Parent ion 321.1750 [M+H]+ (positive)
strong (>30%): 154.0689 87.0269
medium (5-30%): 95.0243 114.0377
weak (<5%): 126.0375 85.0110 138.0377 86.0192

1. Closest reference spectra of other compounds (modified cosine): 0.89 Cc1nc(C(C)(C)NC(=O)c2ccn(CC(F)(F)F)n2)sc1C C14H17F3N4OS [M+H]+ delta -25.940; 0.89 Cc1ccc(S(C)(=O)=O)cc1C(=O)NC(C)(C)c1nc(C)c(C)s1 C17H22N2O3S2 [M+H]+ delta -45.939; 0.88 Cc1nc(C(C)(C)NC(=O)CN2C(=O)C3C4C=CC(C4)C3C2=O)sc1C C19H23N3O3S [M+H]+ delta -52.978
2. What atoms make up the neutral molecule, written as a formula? C16H24N4OS
3. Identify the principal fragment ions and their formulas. 154.0689 C8H12NS+; 114.0377 C5H8NS+; 95.0243 C4H3N2O+
4. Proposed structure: Cc1nc(C(C)(C)NC(=O)c2cnn(C(C)(C)C)c2)sc1C
5. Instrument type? Bruker timsTOF Pro 2
6. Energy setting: 60 eV
7. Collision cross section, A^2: 183.2
